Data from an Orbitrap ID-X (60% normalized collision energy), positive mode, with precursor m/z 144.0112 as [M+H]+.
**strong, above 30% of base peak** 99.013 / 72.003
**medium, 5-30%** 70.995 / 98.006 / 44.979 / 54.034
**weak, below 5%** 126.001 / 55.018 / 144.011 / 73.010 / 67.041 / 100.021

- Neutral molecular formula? C5H5NO2S
- Can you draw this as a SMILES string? O=C(O)Cc1cncs1
- Substance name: 2-(Thiazol-5-yl)acetic acid
